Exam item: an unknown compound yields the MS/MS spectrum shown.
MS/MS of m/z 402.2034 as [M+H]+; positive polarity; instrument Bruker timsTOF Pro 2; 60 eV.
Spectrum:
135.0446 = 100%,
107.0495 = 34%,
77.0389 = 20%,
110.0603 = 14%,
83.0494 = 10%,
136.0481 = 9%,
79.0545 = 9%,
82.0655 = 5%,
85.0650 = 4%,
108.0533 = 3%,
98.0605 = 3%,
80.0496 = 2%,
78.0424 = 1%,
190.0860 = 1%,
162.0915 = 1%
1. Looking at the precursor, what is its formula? C21H28N3O5+
2. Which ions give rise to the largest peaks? 135.0446 C8H7O2+; 107.0495 C7H7O+; 77.0389 C6H5+
3. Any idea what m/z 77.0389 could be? C6H5+
4. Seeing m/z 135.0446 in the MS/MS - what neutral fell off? C13H21N3O3
5. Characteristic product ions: 77.0389 = phenyl
6. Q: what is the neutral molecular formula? C21H27N3O5
7. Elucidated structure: COC1(c2nc(C3CCOCC3)no2)CCN(C(=O)c2cc(C)ccc2O)CC1
